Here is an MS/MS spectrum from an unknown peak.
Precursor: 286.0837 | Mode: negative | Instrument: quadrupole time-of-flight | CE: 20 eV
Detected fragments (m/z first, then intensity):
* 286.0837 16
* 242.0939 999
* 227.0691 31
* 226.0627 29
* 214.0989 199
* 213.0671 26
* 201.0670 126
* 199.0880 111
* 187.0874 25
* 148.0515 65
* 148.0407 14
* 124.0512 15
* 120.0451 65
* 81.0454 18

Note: [M-H]- assumed; M = 286.0837 + 1.0073 = 287.0910 Da.
35 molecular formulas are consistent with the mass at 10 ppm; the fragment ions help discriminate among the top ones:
C14H13N3O4 +1.3 ppm, 96%
C7H19ClN5O3P -1.5 ppm, 90%
C10H17F3NO3P +4.0 ppm, 94%
C9H14ClN7O2 +4.3 ppm, 80%
C8H14N7O3P +4.9 ppm, 80%
The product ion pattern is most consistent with C14H13N3O4 (mass error +1.3 ppm, RDBE 10).
Peak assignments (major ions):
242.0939 C13H12N3O2-, loss of carbon dioxide (CO2)
214.0989 C12H12N3O-, loss of C2O3
148.0515 C7H6N3O-, loss of C7H6O3
120.0451 C7H6NO-, loss of C7H6N2O3
These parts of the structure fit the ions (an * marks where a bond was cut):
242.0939 *C1c2ccoc2CCN1C(=O)c1ccc(C)nn1
148.0515 *CN(*)C(=O)c1ccc(C)nn1
120.0451 *C1c2ccoc2CCN1*
In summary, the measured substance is Cc1ccc(C(=O)N2CCc3occc3C2C(=O)O)nn1, of composition C14H13N3O4.
